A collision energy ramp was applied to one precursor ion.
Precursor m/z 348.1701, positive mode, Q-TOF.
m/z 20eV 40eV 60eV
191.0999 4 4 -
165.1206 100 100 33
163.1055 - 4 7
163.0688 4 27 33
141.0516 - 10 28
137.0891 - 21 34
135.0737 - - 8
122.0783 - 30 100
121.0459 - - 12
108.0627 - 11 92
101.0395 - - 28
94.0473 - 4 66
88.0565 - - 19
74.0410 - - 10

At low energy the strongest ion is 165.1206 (C7H15F2N2+), but at high energy 122.0783 (C5H10F2N+) outgrows it.
Adduct: [M+H]+
Fragments: 165.1206 C7H15F2N2+; 163.0688 C6H9F2N2O+; 137.0891 C5H11F2N2+; 122.0783 C5H10F2N+; 108.0627 C4H8F2N+; 94.0473 C3H6F2N+; 88.0565 C4H7FN+
Formula: C16H21F4N3O
Smiles: CC(NC(=O)N1CCCN(CC(F)F)CC1)c1cccc(F)c1F
Name: 4-(2,2-difluoroethyl)-N-[1-(2,3-difluorophenyl)ethyl]-1,4-diazepane-1-carboxamide
